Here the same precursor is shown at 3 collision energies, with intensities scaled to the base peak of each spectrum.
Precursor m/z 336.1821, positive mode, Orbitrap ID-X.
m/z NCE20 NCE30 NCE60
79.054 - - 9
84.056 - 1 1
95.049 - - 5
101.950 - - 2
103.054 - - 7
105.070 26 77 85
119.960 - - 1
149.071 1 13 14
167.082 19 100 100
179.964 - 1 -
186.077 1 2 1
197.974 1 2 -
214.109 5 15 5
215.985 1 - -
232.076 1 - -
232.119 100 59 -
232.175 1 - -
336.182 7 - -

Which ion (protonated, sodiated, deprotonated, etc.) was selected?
[M+H]+
Composition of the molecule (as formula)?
C19H21N5O
SMILES:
CC(c1ccccc1)n1ccc(NC(=O)c2n[nH]c3c2CCCC3)n1
